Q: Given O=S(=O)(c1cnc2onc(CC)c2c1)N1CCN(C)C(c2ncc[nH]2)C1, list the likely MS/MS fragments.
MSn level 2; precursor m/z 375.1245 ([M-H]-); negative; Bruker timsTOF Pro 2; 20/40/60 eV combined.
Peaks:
# ++ (5-30%)
107.050; 120.045; 122.073; 147.056; 149.072; 181.979; 209.997; 211.018; 226.029; 284.152
# +++ (>30%)
118.018; 375.125
